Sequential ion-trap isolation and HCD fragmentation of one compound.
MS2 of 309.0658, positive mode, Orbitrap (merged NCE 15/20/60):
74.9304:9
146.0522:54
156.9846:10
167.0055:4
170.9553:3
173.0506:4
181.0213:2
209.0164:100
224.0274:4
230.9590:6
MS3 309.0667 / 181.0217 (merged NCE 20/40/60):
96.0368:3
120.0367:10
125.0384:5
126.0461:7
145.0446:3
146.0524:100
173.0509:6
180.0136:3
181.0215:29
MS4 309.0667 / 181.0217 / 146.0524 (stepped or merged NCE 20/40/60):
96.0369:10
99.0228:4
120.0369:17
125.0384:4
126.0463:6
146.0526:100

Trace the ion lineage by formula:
C12H11ClFN6O+, minus C2H4N6O gives C10H7ClF+, minus Cl gives C10H7F+
Question: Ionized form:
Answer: [M+H]+
Question: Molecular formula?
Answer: C12H10ClFN6O
Question: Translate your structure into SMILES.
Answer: Nc1nnnn1NCc1ccc(-c2ccc(F)c(Cl)c2)o1
